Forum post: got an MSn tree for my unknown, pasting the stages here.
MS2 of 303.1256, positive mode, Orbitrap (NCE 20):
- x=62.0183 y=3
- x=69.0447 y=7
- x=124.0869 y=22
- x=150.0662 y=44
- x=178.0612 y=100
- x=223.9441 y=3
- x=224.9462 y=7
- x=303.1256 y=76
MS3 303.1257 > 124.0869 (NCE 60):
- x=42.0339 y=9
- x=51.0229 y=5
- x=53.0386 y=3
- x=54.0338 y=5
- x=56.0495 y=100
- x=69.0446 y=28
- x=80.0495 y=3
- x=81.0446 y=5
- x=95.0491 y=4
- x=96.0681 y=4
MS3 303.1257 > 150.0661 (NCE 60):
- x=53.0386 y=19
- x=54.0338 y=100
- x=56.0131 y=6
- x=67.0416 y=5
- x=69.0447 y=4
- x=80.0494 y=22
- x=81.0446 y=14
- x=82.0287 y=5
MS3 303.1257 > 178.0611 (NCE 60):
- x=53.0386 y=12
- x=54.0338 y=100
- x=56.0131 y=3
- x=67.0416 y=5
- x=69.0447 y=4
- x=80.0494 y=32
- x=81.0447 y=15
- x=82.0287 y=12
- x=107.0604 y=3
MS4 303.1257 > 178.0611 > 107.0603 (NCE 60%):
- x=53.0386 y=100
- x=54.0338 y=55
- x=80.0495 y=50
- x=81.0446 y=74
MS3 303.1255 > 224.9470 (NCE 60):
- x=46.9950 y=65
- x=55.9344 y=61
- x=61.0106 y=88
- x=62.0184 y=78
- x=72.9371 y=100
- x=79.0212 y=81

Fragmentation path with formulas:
C15H16FN4O2+ -(C9H6FNO2)-> C6H10N3+
C15H16FN4O2+ -(C8H8FNO)-> C7H8N3O+
C15H16FN4O2+ -(C7H8FN)-> C8H8N3O2+ -(C2HNO2)-> C6H7N2+
adduct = [M+H]+
formula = C15H15FN4O2
smiles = Cc1ccc(F)c(N2C(=O)NC(C)(Cn3cccn3)C2=O)c1
